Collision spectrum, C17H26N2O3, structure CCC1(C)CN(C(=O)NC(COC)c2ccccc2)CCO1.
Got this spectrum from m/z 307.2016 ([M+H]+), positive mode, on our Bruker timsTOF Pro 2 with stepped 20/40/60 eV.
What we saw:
m/z (Th)  RelativeIntensity
69.070  0.04
70.029  0.16
77.039  0.26
79.054  0.04
87.081  0.09
88.039  0.06
91.054  0.09
93.070  0.03
103.055  0.80
105.069  0.31
112.112  0.03
115.055  0.08
117.070  0.11
128.107  0.03
130.123  0.78
135.081  0.71
156.102  0.18
173.129  1.00
275.176  0.26
307.202  0.38
